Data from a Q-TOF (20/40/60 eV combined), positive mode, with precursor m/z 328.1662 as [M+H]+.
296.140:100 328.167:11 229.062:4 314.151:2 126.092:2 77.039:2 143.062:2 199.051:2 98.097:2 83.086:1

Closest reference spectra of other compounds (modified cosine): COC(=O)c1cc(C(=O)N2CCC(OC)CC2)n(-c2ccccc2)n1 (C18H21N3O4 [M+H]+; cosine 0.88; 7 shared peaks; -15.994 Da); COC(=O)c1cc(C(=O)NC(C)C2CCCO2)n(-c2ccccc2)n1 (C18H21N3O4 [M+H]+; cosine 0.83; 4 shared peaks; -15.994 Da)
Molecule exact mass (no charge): 327.1583
Formulas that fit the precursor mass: C18H21N3O3 (+1.9 ppm), C9H26N7O2PS (-5.2 ppm), C16H18FN7 (-5.6 ppm), C11H26N3O6P (+9.2 ppm); 36 CHNOPSFCl formulas within 10 ppm
Which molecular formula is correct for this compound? C18H21N3O3
Formula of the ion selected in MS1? C18H22N3O3+
Top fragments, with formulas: 296.140 C17H18N3O2+; 229.062 C12H9N2O3+
What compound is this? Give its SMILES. c1cccc(-n2nc(C(=O)OC)cc2C(=O)N2CCCC(C)C2)c1
Which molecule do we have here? methyl 5-(3-methylpiperidine-1-carbonyl)-1-phenyl-1H-pyrazole-3-carboxylate
